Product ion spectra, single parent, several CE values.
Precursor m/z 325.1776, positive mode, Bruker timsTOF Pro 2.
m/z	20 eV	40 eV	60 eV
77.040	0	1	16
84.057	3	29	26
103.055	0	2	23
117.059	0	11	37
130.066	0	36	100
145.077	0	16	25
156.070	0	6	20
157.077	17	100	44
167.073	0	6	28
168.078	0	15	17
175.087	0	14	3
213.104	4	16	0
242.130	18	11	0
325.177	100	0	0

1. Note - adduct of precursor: [M+H]+
2. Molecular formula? C17H20N6O
3. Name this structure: (2S,3S)-N-[(1-methyl-1H-1,2,3-triazol-5-yl)methyl]-2-(1-phenyl-1H-pyrazol-5-yl)oxolan-3-amine
4. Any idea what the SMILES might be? Cn1nncc1CNC1CCOC1c1ccnn1-c1ccccc1
